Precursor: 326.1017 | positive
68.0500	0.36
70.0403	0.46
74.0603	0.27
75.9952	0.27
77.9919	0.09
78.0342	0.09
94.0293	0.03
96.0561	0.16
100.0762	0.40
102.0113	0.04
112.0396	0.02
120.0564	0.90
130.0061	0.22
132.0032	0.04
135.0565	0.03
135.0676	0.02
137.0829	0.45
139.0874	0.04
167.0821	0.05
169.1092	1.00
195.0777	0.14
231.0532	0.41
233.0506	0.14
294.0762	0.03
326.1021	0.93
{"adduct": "[M+H]+", "formula": "C13H16ClN5O3", "smiles": "COC1CC(c2ncn[nH]2)N(C(=O)Cc2c(C)noc2Cl)C1", "instrument": "Bruker timsTOF Pro 2", "collision_energy": "stepped 20/40/60 eV", "ccs": "170.4"}
